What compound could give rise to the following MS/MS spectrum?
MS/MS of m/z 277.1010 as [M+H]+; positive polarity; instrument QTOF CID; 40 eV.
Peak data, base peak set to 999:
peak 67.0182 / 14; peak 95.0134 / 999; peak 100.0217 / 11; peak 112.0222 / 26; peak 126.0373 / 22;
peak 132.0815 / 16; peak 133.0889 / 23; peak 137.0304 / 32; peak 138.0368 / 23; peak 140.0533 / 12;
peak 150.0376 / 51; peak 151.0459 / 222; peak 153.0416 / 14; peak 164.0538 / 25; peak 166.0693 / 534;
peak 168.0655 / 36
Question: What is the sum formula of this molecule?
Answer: C14H16N2O2S
Question: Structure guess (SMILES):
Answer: Cc1csc(C2CCCN(C(=O)c3ccoc3)C2)n1
